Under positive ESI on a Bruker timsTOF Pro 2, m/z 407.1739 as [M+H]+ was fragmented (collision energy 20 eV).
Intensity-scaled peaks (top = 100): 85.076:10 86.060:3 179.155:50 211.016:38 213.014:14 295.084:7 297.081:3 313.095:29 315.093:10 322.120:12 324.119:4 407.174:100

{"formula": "C21H27ClN2O4", "groups": "amide, benzene ring, piperazine, aryl chloride", "smiles": "CC(=O)N1CCN(C(=O)c2cc(Cl)c3c(c2)OCCCO3)CC12CCCCC2"}
